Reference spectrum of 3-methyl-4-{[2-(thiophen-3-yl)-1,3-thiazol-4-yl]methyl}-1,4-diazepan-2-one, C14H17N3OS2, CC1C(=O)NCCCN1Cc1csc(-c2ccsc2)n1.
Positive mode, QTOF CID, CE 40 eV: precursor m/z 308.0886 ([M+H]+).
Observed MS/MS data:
strong (>30%): 179.9940 [C8H6NS2+]
medium (5-30%): 181.9900 70.9951 110.0059 [C5H4NS+]
weak (<5%): 209.0211 [C9H9N2S2+] 223.0364 [C10H11N2S2+] 152.9837
CCS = 165.2
